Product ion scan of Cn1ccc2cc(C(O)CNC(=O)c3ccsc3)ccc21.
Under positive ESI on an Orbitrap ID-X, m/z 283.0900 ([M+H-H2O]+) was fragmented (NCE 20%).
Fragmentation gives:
30-100%:
110.990 [C5H3OS+] 283.090 [C16H15N2OS+]
5-30%:
156.081 [C11H10N+] 266.063 [C16H12NOS+] 152.016 [C7H6NOS+] 240.084 185.071 [C11H9N2O+]
0-5%:
254.063 [C15H12NOS+] 158.060 [C10H8NO+] 132.081 [C9H10N+]
